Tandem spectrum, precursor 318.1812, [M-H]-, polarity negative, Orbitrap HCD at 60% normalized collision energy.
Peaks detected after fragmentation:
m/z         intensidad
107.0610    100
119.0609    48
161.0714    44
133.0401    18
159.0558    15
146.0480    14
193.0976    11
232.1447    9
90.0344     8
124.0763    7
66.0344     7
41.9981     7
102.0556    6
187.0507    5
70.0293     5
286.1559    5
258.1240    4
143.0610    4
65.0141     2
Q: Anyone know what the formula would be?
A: C17H25N3O3
Q: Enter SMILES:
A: COC(C)C(=O)Nc1cccc(NC(=O)CCC2CCNC2)c1
